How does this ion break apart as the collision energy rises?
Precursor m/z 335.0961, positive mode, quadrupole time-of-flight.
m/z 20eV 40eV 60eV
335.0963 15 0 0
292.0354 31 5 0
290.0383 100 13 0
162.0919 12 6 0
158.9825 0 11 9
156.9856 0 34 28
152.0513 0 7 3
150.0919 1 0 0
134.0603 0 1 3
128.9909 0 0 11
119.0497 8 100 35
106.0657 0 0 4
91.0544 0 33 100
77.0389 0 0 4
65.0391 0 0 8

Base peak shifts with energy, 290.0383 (C15H10ClFNO2+) first, then 91.0544 (C7H7+) at the top of the ramp.
ADDUCT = [M+H]+
FORMULA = C17H16ClFN2O2
SMILES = CCNC(=O)c1cccc(CNC(=O)c2cc(Cl)ccc2F)c1
